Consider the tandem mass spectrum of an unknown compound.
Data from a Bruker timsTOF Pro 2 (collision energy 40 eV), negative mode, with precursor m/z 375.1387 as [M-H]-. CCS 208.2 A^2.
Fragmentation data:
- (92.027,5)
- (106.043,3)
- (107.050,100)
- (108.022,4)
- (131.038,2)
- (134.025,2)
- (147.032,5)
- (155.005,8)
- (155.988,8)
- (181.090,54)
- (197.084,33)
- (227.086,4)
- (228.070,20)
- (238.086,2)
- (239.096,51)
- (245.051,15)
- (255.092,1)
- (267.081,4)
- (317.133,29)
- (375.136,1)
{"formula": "C19H24N2O4S", "smiles": "Cc1cccc(OCC(=O)Nc2ccc(S(=O)(=O)N(C)C(C)C)cc2)c1", "name": "N-{4-[methyl(propan-2-yl)sulfamoyl]phenyl}-2-(3-methylphenoxy)acetamide"}
